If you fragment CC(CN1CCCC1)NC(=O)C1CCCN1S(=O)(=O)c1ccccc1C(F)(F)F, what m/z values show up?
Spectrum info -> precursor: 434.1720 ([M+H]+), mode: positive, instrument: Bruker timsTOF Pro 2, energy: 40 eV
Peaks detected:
large (over 30%): m/z 278.046
medium (5 to 30%): m/z 112.112,208.989,280.044,363.099,434.172
small (up to 5%): m/z 86.060,153.103
Collision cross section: 187.2
